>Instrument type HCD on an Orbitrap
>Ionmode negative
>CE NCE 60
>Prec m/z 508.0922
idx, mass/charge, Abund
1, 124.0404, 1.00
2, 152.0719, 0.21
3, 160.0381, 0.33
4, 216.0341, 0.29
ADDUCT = [M+Cl]-
NEUTRAL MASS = 473.1232
PRECURSOR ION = C20H22ClF3N3O5S-
FORMULA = C20H22F3N3O5S
NAME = ETHYL 1-METHYL-4-[(2-{[3-(TRIFLUOROMETHYL)PHENYL]CARBAMOYL}PYRROLIDIN-1-YL)SULFONYL]-1H-PYRROLE-2-CARBOXYLATE
SMILES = C1CCC(C(=O)Nc2cccc(C(F)(F)F)c2)N1S(=O)(=O)c1cc(C(=O)OCC)n(C)c1
